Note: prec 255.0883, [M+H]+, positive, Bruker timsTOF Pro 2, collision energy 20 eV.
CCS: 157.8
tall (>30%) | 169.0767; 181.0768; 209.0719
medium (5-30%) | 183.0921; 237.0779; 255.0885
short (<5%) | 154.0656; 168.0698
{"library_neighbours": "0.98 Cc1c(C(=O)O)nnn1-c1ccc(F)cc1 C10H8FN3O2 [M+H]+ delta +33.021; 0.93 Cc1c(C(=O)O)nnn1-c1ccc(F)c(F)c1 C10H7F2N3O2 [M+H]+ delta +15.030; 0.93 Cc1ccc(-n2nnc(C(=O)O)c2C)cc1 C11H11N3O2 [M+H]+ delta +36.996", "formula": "C13H10N4O2", "smiles": "Cc1c(C(=O)O)nnn1-c1ccc2ncccc2c1"}
